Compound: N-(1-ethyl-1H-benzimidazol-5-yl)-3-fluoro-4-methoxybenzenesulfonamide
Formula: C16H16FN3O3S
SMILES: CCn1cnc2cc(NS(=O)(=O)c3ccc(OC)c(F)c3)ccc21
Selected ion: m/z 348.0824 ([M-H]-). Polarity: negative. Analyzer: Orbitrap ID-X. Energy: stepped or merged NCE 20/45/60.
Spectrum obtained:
(240.058;100)
(348.082;96) C16H15FN3O3S-
(189.002;17) C7H6FO3S-
(269.097;13)
(213.047;6)
(319.044;6) C14H10FN3O3S-
(268.090;6)
(126.012;4)
(220.052;3)
(125.040;2) C7H6FO-
(131.049;2) C7H5N3-
(95.030;2) C6H4F-
